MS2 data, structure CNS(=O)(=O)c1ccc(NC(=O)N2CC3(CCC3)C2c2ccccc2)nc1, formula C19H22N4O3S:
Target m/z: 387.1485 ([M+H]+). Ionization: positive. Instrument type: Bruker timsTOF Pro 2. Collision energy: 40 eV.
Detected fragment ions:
214.0288	1000
129.0707	314
188.0496	177
157.1023	79
115.0550	69
185.0027	64
91.0548	53
142.0785	41
243.0553	32
128.0630	31
94.0529	21
